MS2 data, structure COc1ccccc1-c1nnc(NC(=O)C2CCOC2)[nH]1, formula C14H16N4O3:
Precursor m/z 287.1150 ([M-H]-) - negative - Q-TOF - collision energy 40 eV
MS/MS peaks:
strong (>30%): 201.0419 [C9H5N4O2-] 189.0786 [C9H9N4O-] 174.0552
medium (5-30%): 241.0736 [C12H9N4O2-] 215.0575 [C10H7N4O2-] 200.0339 118.0301
weak (<5%): 257.1049 [C13H13N4O2-]
